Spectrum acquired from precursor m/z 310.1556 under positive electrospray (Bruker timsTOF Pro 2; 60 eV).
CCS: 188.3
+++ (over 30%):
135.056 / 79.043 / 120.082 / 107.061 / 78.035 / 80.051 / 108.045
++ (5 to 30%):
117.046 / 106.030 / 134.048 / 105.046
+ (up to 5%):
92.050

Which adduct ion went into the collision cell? [M+H]+
What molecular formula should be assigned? C18H19N3O2
Groups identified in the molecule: amide, benzene ring, pyridine
Structure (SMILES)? n1cccc(C(=O)NCC(=O)N2CCCc3ccc(C)cc32)c1
